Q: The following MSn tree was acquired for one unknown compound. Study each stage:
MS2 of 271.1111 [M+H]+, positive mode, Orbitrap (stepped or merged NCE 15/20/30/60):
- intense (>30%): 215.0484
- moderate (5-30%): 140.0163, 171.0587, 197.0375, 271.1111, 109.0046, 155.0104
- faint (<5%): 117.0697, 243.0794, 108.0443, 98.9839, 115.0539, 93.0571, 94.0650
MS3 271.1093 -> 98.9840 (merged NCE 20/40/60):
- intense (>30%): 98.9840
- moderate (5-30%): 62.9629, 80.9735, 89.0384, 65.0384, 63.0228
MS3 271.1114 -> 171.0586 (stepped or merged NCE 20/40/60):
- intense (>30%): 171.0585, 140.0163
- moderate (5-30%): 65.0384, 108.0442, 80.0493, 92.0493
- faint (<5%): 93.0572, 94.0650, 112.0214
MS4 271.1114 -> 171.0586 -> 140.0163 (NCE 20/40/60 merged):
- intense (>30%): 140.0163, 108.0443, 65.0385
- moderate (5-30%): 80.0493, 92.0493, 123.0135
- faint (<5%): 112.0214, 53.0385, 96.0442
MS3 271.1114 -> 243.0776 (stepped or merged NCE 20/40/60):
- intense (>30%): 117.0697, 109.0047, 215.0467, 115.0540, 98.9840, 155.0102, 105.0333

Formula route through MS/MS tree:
C12H19N2O3S+ -(C5H8O2)-> C7H11N2OS+ -(CH5N)-> C6H6NOS+
{"formula": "C12H18N2O3S", "smiles": "CC(C)(C)OC(=O)Nc1ccc(S(C)(=N)=O)cc1"}
